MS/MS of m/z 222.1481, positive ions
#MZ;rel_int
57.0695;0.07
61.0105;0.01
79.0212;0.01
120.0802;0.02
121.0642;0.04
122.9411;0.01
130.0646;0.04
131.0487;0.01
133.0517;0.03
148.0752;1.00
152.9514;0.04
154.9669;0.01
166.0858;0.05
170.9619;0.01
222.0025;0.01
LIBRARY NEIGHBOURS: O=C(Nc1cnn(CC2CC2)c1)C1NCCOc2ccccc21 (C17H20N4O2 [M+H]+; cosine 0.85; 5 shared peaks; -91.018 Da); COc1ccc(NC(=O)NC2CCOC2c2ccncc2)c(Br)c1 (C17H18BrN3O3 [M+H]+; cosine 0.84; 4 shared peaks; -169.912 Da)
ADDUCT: [M+H-H2O]+
NEUTRAL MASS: 239.1521
CANDIDATE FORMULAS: C7H22N5O2P (+1.2 ppm), C11H23F2NS (-2.3 ppm), C13H21NO3 (-3.2 ppm); 5 CHNOPSFCl formulas within 5 ppm
FORMULA: C13H21NO3
CLASS: Benzyl alcohols
GROUPS: phenol; alcohol; secondary amine; benzene ring
SMILES: CC(C)(C)NCC(O)c1ccc(O)c(CO)c1
NAME: Salbutamol
INSTRUMENT: Orbitrap ID-X
COLLISION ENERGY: NCE 30
